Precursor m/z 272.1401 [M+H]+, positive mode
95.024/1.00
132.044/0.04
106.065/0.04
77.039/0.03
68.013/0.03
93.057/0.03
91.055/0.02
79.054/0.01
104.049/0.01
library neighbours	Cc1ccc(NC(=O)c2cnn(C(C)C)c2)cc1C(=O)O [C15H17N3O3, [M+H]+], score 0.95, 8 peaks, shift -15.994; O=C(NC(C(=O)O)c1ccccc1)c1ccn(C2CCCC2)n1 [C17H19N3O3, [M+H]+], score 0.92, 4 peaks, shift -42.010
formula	C15H17N3O2
fragments	132.044 C8H6NO+; 106.065 C7H8N+; 95.024 C4H3N2O+; 77.039 C6H5+
smiles	CC(C)n1cc(C(=O)Nc2ccc3c(c2)COC3)cn1
instrument	Bruker timsTOF Pro 2
collision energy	60 eV
ccs	170.0
